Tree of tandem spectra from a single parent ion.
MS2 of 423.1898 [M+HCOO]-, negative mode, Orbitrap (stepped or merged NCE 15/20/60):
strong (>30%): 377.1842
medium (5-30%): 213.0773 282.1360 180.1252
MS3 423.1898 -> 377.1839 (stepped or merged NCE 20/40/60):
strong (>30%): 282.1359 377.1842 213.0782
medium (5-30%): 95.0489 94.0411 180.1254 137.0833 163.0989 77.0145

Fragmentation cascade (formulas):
C20H23N8O3- -(CH2O2)-> C19H21N8O-
1. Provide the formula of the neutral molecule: C19H22N8O
2. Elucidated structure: Cc1nc(CN2CCN(c3ccc(C(=O)Nc4ccccc4)nn3)CC2)n[nH]1
